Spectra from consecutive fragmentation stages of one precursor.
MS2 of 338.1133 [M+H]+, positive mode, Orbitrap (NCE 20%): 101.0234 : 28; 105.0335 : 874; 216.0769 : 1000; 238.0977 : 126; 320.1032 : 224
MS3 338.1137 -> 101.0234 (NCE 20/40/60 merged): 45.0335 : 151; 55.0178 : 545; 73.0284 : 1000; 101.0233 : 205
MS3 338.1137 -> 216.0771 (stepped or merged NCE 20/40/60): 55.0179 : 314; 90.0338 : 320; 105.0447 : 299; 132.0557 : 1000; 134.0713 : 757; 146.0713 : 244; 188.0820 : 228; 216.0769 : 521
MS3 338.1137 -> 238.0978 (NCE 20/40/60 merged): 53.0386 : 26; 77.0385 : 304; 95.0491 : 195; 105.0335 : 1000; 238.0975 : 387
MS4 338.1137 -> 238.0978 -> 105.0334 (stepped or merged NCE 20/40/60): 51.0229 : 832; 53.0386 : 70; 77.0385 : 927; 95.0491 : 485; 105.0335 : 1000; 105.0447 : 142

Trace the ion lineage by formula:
C18H16N3O4+ -(C14H11N3O)-> C4H5O3+
C18H16N3O4+ -(C7H6O2)-> C11H10N3O2+
C18H16N3O4+ -(C4H4O3)-> C14H12N3O+ -(C7H7N3)-> C7H5O+
{"formula": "C18H15N3O4", "smiles": "O=C(O)CCC(=O)Nc1ccc2c(cnn2C(=O)c2ccccc2)c1"}
